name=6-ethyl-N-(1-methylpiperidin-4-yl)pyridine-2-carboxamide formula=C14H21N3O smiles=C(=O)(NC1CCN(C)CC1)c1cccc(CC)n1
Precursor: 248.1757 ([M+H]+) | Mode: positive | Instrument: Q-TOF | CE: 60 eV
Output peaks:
79.055  1.000
77.039  0.798
98.097  0.463
106.066  0.422
70.066  0.407
96.082  0.199
82.066  0.191
83.074  0.104
141.103  0.093
80.050  0.080
93.058  0.077
68.050  0.067
81.057  0.065
118.053  0.062
108.082  0.039
94.065  0.036
CCS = 163.1
